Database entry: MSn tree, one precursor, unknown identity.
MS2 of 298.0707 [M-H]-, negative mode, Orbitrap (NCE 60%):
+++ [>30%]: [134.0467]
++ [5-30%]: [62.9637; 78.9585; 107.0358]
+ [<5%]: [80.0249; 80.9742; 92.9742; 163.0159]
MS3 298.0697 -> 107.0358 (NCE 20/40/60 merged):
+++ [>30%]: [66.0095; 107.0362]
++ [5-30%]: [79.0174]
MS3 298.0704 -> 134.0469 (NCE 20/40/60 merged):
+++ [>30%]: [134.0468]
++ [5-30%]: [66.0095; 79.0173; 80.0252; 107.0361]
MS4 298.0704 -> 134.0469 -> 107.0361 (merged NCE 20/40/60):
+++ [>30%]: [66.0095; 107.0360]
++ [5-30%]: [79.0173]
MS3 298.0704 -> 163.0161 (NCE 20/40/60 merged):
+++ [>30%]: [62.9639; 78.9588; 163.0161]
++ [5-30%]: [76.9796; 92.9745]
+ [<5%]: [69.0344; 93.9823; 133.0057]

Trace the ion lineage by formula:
C10H13N5O4P- -(C5H9O4P)-> C5H4N5- -(CHN)-> C4H3N4-
C10H13N5O4P- -(C5H5N5)-> C5H8O4P-
{"formula": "C10H14N5O4P", "class": "Imidazopyrimidines / Purines and purine derivatives", "smiles": "Nc1ncc2ncn(CC3(OCP(=O)(O)O)CC3)c2n1", "name": "Besifovir"}
